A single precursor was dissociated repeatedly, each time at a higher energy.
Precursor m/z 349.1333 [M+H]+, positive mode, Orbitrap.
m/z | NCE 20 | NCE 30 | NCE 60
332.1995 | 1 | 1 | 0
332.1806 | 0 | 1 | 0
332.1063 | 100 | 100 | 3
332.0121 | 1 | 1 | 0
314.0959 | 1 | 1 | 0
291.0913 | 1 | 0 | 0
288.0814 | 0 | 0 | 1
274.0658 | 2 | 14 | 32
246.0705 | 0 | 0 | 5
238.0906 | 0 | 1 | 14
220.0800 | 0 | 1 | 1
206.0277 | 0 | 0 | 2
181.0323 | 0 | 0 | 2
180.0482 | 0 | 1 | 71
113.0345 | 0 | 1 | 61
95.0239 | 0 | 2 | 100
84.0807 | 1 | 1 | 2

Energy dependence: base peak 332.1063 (C16H18N3O3S+) at low CE -> 95.0239 (C4H3N2O+) at high CE.
FRAGMENTS	332.1063 C16H18N3O3S+; 274.0658 C13H12N3O2S+; 238.0906 C12H16NO2S+; 180.0482 C9H10NOS+; 95.0239 C4H3N2O+
FORMULA	C16H20N4O3S
SMILES	CC1(C)Cc2c(sc(NC(=O)c3ccn[nH]3)c2C(N)=O)C(C)(C)O1
